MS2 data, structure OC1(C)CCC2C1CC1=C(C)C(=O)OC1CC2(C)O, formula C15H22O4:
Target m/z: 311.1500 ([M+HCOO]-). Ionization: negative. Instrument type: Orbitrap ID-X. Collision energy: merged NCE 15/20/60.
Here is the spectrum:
- (44.998;999)
- (247.133;52)
- (265.143;63)
- (311.150;48)
